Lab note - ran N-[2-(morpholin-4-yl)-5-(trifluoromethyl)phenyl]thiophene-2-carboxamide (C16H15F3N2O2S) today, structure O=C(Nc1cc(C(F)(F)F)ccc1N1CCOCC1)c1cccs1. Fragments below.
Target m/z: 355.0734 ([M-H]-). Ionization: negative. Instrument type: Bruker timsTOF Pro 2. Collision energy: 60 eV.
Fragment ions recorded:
```
- {82.9962, 100} <C4H3S->
- {162.0008, 2}
- {182.0045, 11}
- {185.0316, 8} <C8H4F3N2->
- {185.0361, 4}
- {199.0489, 3} <C9H6F3N2->
- {200.0176, 2} <C11H6NOS->
- {202.0118, 28}
- {227.0422, 4}
```
Collision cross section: 176.9
